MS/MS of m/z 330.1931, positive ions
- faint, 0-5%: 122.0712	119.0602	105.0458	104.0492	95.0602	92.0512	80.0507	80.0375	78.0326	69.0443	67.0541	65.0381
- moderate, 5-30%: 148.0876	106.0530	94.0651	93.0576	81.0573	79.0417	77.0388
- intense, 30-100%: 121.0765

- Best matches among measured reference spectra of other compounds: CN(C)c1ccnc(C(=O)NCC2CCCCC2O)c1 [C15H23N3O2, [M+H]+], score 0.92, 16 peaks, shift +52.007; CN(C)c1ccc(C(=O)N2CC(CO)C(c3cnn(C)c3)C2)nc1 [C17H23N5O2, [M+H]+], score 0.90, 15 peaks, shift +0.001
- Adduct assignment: [M+H]+
- Elemental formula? C17H23N5O2
- Exercise: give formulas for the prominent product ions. 148.0876 C8H10N3+, 121.0765 C7H9N2+, 106.0530 C6H6N2+, 94.0651 C6H8N+, 93.0576 C6H7N+, 81.0573 C5H7N+, 79.0417 C5H5N+, 77.0388 C6H5+
- In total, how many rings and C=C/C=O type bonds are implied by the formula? 9
- Proposed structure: CN(C)c1ccnc(C(=O)NC2CC(Cn3ccnc3)CC2O)c1
- Which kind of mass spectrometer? Bruker timsTOF Pro 2
- Which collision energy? 60 eV
- Collision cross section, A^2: 187.5
